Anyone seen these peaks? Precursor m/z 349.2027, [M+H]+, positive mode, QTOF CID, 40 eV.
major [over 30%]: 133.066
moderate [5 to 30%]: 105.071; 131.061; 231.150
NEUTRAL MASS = 348.1950
PRECURSOR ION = C21H25N4O+
FRAGMENTS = 231.150 C14H19N2O+; 133.066 C9H9O+; 131.061 C8H7N2+; 105.071 C8H9+
FORMULA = C21H24N4O
NAME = 2-{[4-(2,3-dimethylbenzoyl)piperazin-1-yl]methyl}-1H-1,3-benzodiazole
SMILES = Cc1cccc(C(=O)N2CCN(Cc3nc4ccccc4[nH]3)CC2)c1C
